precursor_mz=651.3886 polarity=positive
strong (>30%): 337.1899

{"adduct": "[2M+Na]+", "formula": "C19H26N2O2", "rdbe": "8", "instrument": "Bruker timsTOF Pro 2", "collision_energy": "40 eV", "ccs": "256.1"}
